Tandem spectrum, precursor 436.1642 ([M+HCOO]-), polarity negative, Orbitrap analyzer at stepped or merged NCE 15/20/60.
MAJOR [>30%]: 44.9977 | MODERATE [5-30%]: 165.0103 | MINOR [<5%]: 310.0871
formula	C20H26ClN3O3
smiles	CC(C)(C)OC(=O)N1CCC(C(C)(O)c2ccc3cnc(Cl)cc3n2)CC1
